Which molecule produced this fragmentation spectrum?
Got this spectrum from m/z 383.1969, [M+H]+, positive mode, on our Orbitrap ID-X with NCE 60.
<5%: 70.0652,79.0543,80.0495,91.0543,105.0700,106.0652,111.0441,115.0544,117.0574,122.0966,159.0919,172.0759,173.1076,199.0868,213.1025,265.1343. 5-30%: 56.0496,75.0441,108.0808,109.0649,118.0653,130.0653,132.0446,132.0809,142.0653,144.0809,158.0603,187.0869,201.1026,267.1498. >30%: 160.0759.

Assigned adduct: [M+H]+. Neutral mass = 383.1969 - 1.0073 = 382.1896 Da.
The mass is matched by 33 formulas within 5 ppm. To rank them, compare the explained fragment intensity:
C22H26N2O4 +1.0 ppm, 100%
C16H27N6O3P +3.7 ppm, 100%
C15H23FN8O3 +5.0 ppm, 100%
Fragment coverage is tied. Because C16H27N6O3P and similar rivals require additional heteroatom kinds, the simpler C22H26N2O4 is chosen (+1.0 ppm; RDBE 11).
Main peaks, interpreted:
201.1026 C12H13N2O+, loss of C10H14O3
187.0869 C11H11N2O+, loss of C11H16O3
160.0759 C10H10NO+, loss of C12H17NO3
132.0809 C9H10N+, loss of C13H17NO4
108.0808 C7H10N+, loss of C15H17NO4
Substructures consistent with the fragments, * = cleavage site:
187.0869 *C1N(*)CCC12C(=O)Nc1ccccc12
160.0759 *CCC1(*)C(=O)Nc2ccccc21
The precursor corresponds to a C22H26N2O4 species with structure C=CC1CN2CCC3(C(=O)Nc4ccccc43)C2CC1C(=COC)C(=O)OC.
NPClassifier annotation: Alkaloids > Tryptophan alkaloids > Simple oxindole alkaloids
